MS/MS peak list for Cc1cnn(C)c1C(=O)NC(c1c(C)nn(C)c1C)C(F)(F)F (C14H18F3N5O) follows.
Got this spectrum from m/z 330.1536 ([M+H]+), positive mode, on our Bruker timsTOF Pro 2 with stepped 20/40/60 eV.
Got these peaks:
<peaks>
191.0797 [1.00] <C8H10F3N2+>
330.1545 [0.70] <C14H19F3N5O+>
141.0833 [0.20]
123.0563 [0.09] <C6H7N2O+>
140.0826 [0.06] <C6H10N3O+>
97.0772 [0.04] <C5H9N2+>
171.0734 [0.03]
111.0925 [0.02] <C6H11N2+>
</peaks>
Ion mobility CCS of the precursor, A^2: 174.2
